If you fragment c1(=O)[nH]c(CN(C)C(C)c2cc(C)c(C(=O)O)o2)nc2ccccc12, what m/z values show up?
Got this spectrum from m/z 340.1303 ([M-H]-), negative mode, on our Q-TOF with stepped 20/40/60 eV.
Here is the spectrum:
107.0506 20 C7H7O-
116.0373 46
144.0331 22 C8H4N2O-
145.0406 109 C8H5N2O-
151.0402 30 C8H7O3-
158.0485 171 C9H6N2O-
159.0564 310 C9H7N2O-
188.0831 999 C10H10N3O-
296.1412 976 C17H18N3O2-
340.1315 171 C18H18N3O4-
CCS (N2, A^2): 180.8
